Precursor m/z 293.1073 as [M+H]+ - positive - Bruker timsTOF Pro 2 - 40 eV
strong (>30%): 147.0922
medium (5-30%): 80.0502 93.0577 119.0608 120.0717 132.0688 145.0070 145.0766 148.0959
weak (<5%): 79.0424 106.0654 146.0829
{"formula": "C13H16N4O2S", "name": "4-{1-[(1-methyl-1H-pyrazol-4-yl)sulfonyl]pyrrolidin-2-yl}pyridine", "smiles": "Cn1cc(S(=O)(=O)N2CCCC2c2ccncc2)cn1"}
